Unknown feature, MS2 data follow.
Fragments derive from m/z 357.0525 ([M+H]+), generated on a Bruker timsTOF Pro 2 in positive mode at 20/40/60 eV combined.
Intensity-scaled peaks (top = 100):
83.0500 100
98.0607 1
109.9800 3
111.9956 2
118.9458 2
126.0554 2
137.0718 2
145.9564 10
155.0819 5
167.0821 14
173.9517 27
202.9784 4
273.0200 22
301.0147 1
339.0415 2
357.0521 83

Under [M+H]+, neutral M equals 357.0525 - 1.0073 = 356.0452 Da.
Only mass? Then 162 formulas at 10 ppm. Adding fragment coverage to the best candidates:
C9H11ClF2N6O5 +1.3 ppm, 99%
C11H17ClN2O7S +2.0 ppm, 99%
C14H14Cl2N4O3 +2.6 ppm, 100%
Coverage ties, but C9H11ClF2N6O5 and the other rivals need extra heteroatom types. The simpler C14H14Cl2N4O3 is right (+2.6 ppm; RDBE 9).
Assigned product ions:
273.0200 C11H11Cl2N2O2+, loss of C3H4N2O
173.9517 C6H2Cl2NO+, loss of C8H13N3O2
167.0821 C8H11N2O2+, loss of C6H4Cl2N2O
145.9564 C5H2Cl2N+, loss of C9H13N3O3
83.0500 C5H7O+, loss of C9H8Cl2N4O2
Portions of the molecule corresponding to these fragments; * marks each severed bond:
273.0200 *C1OCCC1CNC(=O)c1c(Cl)cncc1Cl
173.9517 *C(=O)c1c(Cl)cncc1Cl
167.0821 *CC1CCOC1c1nc(C)no1
145.9564 *c1c(Cl)cncc1Cl
Final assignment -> 3,5-dichloro-N-{[(2S,3S)-2-(3-methyl-1,2,4-oxadiazol-5-yl)oxolan-3-yl]methyl}pyridine-4-carboxamide, C14H14Cl2N4O3, Cc1noc(C2OCCC2CNC(=O)c2c(Cl)cncc2Cl)n1
